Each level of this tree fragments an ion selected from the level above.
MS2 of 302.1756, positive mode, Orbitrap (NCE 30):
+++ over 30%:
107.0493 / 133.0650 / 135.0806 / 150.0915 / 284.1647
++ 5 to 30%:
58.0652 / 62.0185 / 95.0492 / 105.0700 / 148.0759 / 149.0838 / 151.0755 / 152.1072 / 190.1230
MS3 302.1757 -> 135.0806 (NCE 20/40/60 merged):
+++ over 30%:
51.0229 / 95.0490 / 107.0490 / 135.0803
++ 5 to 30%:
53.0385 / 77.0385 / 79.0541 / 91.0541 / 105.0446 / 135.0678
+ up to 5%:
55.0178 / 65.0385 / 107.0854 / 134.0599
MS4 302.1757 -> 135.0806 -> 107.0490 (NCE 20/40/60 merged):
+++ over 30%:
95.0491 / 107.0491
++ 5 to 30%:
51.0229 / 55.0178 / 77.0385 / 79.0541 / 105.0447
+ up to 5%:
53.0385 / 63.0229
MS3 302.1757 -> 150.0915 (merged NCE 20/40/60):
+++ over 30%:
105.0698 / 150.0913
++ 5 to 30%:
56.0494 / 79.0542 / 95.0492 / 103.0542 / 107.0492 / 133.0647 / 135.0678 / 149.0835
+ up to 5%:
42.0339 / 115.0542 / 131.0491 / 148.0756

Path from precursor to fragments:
C18H24NO3+ -(C9H13NO2)-> C9H11O+ -(C2H4)-> C7H7O+
C18H24NO3+ -(C9H12O2)-> C9H12NO+
adduct: [M+H]+
formula: C18H23NO3
class: Benzenoids > Benzene and substituted derivatives > Phenylpropanes
smiles: CC(COc1ccccc1)NC(C)C(O)c1ccc(O)cc1
name: isoxsuprine
